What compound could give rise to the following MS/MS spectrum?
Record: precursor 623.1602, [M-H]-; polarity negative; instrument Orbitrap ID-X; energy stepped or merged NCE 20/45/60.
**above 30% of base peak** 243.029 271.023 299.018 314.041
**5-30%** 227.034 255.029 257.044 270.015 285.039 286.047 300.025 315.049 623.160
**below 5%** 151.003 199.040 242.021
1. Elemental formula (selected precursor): C28H31O16-
2. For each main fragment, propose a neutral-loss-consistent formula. 314.041 C16H10O7-, 299.018 C15H7O7-, 285.039 C15H9O6-, 271.023 C14H7O6-, 255.029 C14H7O5-
3. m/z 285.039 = C15H9O6-
4. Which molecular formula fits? C28H32O16
5. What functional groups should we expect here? phenol, alcohol, methoxy, glycoside, benzene ring
6. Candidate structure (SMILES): COc1cc(-c2oc3cc(O)cc(O)c3c(=O)c2OC2OC(CO)C(O)C(O)C2OC2OC(C)C(O)C(O)C2O)ccc1O
7. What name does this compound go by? Isorhamnetin 3-neohesperidoside
8. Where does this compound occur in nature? Calendula officinalis, Zea mays
